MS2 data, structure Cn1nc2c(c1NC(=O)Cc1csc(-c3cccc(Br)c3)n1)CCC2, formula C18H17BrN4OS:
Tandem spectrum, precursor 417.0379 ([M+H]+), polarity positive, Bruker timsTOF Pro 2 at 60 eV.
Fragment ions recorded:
**intermediate [5-30%]** 70.996,82.066,83.025,93.046 [C5H5N2+],94.066,97.077,107.061 [C6H7N2+],109.039,109.077 [C6H9N2+],110.072 [C5H8N3+],181.961,251.948 [C10H7BrNS+]
**dominant [above 30% of base peak]** 121.077 [C7H9N2+],136.051 [C6H6N3O+],138.104 [C7H12N3+],164.082 [C8H10N3O+]
